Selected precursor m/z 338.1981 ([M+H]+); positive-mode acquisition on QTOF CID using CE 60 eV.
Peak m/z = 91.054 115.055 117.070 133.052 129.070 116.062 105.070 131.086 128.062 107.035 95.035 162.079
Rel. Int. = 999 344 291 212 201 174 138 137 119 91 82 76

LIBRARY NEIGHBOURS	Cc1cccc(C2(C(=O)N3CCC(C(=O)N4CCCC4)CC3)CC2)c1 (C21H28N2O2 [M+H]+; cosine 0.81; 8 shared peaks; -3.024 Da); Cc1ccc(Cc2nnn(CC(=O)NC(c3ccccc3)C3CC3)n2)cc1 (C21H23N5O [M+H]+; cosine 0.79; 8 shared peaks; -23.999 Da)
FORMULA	C19H23N5O
DIAGNOSTIC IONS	91.054 = benzyl/tropylium
SMILES	COCc1cc(N2CCCC(c3ccccc3)CC2)n2ncnc2n1
NAME	1-[5-(methoxymethyl)-[1,2,4]triazolo[1,5-a]pyrimidin-7-yl]-4-phenylazepane
